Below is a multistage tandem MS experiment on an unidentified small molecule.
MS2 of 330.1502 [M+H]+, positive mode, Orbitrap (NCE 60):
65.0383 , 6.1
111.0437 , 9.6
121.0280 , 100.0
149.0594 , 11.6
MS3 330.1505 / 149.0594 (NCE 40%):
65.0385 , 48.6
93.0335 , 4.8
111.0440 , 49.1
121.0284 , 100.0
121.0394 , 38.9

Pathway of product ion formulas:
C19H21FNO3+, minus C10H12FNO gives C9H9O2+
Formula	C19H20FNO3
Smiles	CCOc1ccc(C(=O)N2CCOC(c3cccc(F)c3)C2)cc1
